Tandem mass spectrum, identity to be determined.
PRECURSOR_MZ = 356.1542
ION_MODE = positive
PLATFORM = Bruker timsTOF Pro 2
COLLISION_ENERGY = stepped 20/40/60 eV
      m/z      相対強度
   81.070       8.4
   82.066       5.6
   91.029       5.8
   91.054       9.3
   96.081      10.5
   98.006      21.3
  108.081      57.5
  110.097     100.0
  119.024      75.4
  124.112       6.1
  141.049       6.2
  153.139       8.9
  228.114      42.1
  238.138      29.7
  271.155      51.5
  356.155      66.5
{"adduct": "[M+H]+", "formula": "C18H21N5OS", "smiles": "CN(Cc1nccs1)C1CC12CCN(C(=O)c1c[nH]c(C#N)c1)CC2"}
